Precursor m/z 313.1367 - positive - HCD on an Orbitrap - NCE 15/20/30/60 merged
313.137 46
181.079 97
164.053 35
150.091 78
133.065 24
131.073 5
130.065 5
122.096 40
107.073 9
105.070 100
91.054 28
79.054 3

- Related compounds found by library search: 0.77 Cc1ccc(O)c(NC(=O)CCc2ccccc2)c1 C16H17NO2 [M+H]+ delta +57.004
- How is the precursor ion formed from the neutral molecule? [M+H]+
- Formula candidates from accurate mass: C10H16N8O4 (-0.1 ppm), C18H20N2OS (-0.7 ppm), C13H23F2O4P (-2.5 ppm), C9H20N4O8 (+4.2 ppm); 18 CHNOPSFCl formulas within 5 ppm
- Which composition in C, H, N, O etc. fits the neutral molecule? C18H20N2OS
- Which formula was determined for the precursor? C18H21N2OS+
- Product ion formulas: 181.079 C9H13N2S+; 164.053 C9H10NS+; 122.096 C8H12N+; 105.070 C8H9+; 91.054 C7H7+
- Do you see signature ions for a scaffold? 91.054 = benzyl/tropylium
- Elucidated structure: Cc1cccc(NC(S)=NC(=O)CCc2ccccc2)c1C
